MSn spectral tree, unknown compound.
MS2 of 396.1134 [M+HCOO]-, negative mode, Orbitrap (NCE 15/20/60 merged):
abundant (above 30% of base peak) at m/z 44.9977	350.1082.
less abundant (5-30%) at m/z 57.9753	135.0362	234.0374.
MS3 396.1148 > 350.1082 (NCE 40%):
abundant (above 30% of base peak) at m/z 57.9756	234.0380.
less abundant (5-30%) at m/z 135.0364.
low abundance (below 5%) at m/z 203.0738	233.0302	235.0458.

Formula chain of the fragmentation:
C16H19FN5O4S- -(CH2O2)-> C15H17FN5O2S-
Suggest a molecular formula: C15H18FN5O2S
Structure, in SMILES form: COCCNC(=O)CSc1nnc2n1CCN2c1ccc(F)cc1
